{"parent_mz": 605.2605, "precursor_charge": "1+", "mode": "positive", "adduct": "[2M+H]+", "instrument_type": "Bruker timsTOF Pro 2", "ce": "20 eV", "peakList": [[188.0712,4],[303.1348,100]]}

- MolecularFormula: C16H18N2O4
- Identify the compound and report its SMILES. CC(=O)N1CCc2cc(C(=O)NC3CC(C(=O)O)C3)ccc21
